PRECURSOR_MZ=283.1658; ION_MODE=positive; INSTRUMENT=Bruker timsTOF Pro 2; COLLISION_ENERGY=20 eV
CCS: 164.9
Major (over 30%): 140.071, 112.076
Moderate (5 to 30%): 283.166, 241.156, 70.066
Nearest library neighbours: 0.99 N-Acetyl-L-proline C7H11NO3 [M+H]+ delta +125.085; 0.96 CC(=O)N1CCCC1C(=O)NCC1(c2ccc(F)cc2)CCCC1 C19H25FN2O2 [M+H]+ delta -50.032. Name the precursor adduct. [M+H]+. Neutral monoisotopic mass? 282.1580. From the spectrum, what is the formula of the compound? C14H22N2O4. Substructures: carboxylic acid, amide, pyrrolidine. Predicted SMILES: CC(=O)N1CCCC1C(=O)NC1CCC(C(=O)O)CC1. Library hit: 4-(1-acetylpyrrolidine-2-amido)cyclohexane-1-carboxylic acid.
